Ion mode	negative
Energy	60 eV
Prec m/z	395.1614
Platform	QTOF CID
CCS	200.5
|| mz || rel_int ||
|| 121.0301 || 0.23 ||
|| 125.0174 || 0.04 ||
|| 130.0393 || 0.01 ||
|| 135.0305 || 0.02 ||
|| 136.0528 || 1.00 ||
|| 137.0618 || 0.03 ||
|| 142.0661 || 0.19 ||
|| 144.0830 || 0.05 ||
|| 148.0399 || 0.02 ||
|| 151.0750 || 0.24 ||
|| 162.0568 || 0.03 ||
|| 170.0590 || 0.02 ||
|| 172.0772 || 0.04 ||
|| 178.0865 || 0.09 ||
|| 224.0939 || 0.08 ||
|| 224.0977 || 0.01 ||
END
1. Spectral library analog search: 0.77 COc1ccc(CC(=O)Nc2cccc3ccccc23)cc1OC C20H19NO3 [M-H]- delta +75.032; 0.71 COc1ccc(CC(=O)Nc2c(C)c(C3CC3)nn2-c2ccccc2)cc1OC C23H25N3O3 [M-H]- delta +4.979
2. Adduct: [M-H]-
3. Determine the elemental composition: C22H24N2O5
4. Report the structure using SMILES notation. COc1cc(CN(CC(=O)O)C(=O)Cc2c[nH]c3cccc(C)c23)cc(OC)c1
